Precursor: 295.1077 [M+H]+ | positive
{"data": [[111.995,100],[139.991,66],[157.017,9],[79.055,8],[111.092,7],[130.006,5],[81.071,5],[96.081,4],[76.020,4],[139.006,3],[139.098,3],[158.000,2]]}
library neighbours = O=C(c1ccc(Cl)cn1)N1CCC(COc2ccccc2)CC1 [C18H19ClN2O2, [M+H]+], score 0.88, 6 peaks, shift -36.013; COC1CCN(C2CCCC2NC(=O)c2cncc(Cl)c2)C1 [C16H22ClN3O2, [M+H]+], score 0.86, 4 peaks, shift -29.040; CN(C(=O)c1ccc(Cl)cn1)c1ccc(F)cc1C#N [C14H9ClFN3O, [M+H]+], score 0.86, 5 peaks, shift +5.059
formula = C12H15ClN6O
smiles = c1(C(=O)NC(CC)(CC)c2nnn[nH]2)ccc(Cl)cn1
instrument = Bruker timsTOF Pro 2
collision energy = 40 eV
